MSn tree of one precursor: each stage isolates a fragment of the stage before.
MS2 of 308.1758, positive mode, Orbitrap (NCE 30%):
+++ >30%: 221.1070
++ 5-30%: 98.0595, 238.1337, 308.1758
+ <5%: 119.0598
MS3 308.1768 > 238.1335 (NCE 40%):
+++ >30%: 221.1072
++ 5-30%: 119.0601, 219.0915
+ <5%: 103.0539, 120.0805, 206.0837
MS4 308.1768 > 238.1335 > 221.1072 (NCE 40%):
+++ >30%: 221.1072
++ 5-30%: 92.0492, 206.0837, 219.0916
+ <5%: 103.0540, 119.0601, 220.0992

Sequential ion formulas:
C19H22N3O+ -(C4H6O)-> C15H16N3+ -(H3N)-> C15H13N2+
- Identify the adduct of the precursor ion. [M+H]+
- What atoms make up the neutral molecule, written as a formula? C19H21N3O
- What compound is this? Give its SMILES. CC(C)C(=O)NC(Cc1ccccc1)c1nc2ccccc2[nH]1
